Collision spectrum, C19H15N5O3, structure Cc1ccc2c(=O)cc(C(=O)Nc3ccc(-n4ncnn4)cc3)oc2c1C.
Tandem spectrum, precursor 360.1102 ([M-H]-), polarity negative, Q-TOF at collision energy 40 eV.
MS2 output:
173.061 100 [C11H9O2-]
158.036 88
184.052 10
129.072 5 [C10H9-]
172.052 5
131.050 4 [C9H7O-]
131.025 4
130.040 4 [C7H4N3-]
Ion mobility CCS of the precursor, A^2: 191.5
